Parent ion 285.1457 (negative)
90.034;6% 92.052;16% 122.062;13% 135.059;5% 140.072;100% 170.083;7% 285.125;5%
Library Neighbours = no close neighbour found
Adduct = [M-H]-
Formula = C13H22N2O5
Smiles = COCC1(C(=O)O)CCCN1CC(=O)N1CCOCC1
Name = 2-(methoxymethyl)-1-[2-(morpholin-4-yl)-2-oxoethyl]pyrrolidine-2-carboxylic acid
Instrument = Bruker timsTOF Pro 2
Collision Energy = 40 eV
Ccs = 177.4
